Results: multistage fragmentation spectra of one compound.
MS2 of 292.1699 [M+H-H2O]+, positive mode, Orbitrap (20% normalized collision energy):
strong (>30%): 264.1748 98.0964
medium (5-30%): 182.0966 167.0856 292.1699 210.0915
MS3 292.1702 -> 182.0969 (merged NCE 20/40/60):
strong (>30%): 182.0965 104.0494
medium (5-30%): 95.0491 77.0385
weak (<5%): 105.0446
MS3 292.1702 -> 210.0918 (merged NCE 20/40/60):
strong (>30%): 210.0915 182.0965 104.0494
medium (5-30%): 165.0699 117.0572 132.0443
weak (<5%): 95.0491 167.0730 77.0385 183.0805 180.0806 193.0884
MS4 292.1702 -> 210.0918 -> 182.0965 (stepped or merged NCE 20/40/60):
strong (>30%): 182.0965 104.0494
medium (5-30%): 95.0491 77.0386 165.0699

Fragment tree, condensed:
C20H22NO+ -(C7H10O)-> C13H12N+
C20H22NO+ -(C6H10)-> C14H12NO+ -(CO)-> C13H12N+
Best-fit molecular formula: C20H23NO2. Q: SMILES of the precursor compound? C(=O)(NC1CCCCC1)C(O)(c1ccccc1)c1ccccc1. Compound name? Benzenamine, N-cyclohexyl-alpha-hydroxy-alpha-phenyl-.
